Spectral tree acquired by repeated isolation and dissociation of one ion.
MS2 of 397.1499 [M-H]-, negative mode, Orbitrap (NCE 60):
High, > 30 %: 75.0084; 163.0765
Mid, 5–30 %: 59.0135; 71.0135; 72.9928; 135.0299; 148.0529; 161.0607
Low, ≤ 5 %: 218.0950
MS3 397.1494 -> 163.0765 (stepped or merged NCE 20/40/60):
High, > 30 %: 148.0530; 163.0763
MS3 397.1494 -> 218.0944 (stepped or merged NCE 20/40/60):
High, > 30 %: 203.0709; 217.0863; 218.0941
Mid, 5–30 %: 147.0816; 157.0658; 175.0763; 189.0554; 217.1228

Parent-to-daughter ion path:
C19H25O9- -(C9H14O7)-> C10H11O2-
C19H25O9- -(C6H11O6)-> C13H14O3-
Elemental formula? C19H26O9. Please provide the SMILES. OCC(O)C(O)C(=O)OCC(=C)C12OC1C1(C)C(=CC2=O)C(O)C(O)CC1C.
